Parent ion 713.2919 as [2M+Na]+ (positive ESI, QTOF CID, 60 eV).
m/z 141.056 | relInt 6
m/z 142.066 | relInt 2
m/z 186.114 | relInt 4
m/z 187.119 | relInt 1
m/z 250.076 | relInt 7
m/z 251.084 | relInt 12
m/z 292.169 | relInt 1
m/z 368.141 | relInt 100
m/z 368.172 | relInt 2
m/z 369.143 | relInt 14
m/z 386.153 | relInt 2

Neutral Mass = 345.1511
Formula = C18H23N3O2S
Smiles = Cc1nn(CC2CCC2)c(C)c1S(=O)(=O)N1CCc2ccccc21
